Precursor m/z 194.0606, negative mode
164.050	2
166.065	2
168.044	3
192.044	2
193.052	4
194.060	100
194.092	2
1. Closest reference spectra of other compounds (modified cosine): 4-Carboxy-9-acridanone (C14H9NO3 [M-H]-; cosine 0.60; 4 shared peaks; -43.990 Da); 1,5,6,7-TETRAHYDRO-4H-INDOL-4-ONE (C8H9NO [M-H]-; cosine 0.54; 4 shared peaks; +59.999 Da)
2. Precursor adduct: [M-H]-
3. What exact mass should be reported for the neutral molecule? 195.0684
4. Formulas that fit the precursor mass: C5H13N3O3S (+0.6 ppm), C13H9NO (-2.8 ppm), C8H9F4N (+3.9 ppm), C5H11ClFN5 (-4.2 ppm)
5. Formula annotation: C13H9NO
6. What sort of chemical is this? Quinolines and derivatives
7. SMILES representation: c1ccc2c(=O)c3ccccc3[nH]c2c1
8. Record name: acridone
9. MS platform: Orbitrap ID-X
10. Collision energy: NCE 75%
